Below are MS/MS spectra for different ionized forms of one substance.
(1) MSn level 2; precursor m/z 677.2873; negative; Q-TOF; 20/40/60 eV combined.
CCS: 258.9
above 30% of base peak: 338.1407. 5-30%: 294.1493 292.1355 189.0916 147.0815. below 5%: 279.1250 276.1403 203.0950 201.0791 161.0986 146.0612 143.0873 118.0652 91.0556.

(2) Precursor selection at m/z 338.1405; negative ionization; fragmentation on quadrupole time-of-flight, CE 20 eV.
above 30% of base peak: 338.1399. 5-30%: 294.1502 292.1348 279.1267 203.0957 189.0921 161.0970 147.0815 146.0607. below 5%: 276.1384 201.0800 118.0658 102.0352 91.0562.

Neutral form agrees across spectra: 339.1473 from 677.2873 as [2M-H]-, 339.1478 from 338.1405 as [M-H]-.
What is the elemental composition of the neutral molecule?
C20H21NO4
Fragment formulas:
from the [M-H]- precursor, 294.1502 C19H20NO2-, 292.1348 C19H18NO2-, 203.0957 C12H13NO2-, 189.0921 C12H13O2-, 147.0815 C10H11O-
Structure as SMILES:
O=C(O)CN(Cc1ccccc1)C(=O)c1cccc(C2CCOC2)c1
What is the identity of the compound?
2-{N-benzyl-1-[3-(oxolan-3-yl)phenyl]formamido}acetic acid
